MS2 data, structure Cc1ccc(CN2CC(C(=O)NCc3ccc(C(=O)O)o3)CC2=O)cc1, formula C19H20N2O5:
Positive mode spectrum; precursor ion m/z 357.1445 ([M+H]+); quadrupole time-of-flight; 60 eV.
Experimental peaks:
m/z | relative abundance
--- | ---
105.070 | 999
79.055 | 179
103.055 | 162
77.039 | 160
125.024 | 33
Collision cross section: 179.4
